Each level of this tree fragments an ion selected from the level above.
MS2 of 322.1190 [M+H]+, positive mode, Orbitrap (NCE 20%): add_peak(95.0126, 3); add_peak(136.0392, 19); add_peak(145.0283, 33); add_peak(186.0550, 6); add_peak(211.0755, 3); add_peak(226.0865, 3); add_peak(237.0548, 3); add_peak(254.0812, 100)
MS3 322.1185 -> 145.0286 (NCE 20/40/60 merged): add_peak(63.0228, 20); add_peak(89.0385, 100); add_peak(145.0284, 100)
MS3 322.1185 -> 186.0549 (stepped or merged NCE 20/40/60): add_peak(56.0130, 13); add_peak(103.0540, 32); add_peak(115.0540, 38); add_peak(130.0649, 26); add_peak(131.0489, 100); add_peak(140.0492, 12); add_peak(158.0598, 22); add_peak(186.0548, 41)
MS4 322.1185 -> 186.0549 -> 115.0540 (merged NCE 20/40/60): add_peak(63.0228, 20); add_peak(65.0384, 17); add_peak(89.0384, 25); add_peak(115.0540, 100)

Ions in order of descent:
C18H16N3O3+ -(C9H11N3O)-> C9H5O2+
C18H16N3O3+ -(C7H8N2O)-> C11H8NO2+
Determine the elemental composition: C18H15N3O3. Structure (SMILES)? O=C(NCC(c1ccco1)n1cccn1)c1cc2ccccc2o1.
